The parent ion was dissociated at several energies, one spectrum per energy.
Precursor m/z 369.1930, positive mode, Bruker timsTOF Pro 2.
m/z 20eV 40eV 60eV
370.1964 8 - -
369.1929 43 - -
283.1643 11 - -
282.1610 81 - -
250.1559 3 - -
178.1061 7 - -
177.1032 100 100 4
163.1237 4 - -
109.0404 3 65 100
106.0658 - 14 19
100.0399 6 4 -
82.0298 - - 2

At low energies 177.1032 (C10H13N2O+) dominates the spectrum; 109.0404 (C5H5N2O+) does so at high energies.
- Precursor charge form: [M+H]+
- Formula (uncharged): C20H24N4O3
- Molecular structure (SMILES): Cc1c(C(=O)Nc2ccc(CN3CCOC3=O)cc2)cnn1C1CCCC1
